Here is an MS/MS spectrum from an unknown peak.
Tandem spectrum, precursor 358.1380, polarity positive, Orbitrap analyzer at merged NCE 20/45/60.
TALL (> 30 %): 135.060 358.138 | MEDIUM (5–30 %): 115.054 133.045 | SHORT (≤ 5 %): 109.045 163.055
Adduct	[M+H]+
Precursor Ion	C19H21FN3OS+
Fragments	163.055 C10H8FO+; 135.060 C9H8F+; 133.045 C9H6F+; 115.054 C9H7+; 109.045 C7H6F+
Formula	C19H20FN3OS
Rdbe	11
Groups	amide; aniline nitrogen; benzene ring; pyrrolidine; thiazole; aryl fluoride
Smiles	O=C(N1CC2CN(c3nccs3)CC2C1)C1(c2ccc(F)cc2)CC1
